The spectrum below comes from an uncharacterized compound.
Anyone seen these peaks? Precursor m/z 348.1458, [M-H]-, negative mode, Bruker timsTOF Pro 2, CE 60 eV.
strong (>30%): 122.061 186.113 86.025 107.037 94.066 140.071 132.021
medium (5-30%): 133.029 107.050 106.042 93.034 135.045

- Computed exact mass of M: 349.1525
- Formula, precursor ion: C18H22NO6-
- Annotated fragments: 186.113 C9H16NO3-, 140.071 C7H10NO2-, 133.029 C8H5O2-, 132.021 C8H4O2-, 122.061 C7H8NO-, 107.037 C6H5NO-, 94.066 C6H8N-, 86.025 C3H4NO2-
- formula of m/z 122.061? C7H8NO-
- Neutral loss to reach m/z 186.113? C9H6O3
- From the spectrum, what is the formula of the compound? C18H23NO6
- Ring/double-bond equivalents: 8
- Substructure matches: carboxylic acid, amide, benzene ring
- Deduced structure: C1(NC(=O)Cc2ccc3c(c2)OCO3)(C(=O)O)CC(OCC)C1(C)C
